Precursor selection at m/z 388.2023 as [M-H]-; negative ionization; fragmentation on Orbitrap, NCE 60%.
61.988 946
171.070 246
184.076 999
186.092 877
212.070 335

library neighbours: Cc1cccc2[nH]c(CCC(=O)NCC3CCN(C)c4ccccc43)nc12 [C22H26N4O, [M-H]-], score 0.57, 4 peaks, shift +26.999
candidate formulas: C16H28F5N3O2 (-1.5 ppm), C24H27N3O2 (-1.9 ppm), C15H29FN7O2P (-2.2 ppm); 31 CHNOPSFCl formulas within 5 ppm
formula: C24H27N3O2
fragments: 212.070 C13H10NO2-; 186.092 C12H12NO-; 184.076 C12H10NO-
smiles: c1cc(C)cc2[nH]c(=O)c(CCC(=O)NCCN3CCc4ccccc4C3)cc12
name: 3-(2-HYDROXY-7-METHYLQUINOLIN-3-YL)-N-[2-(1,2,3,4-TETRAHYDROISOQUINOLIN-2-YL)ETHYL]PROPANAMIDE
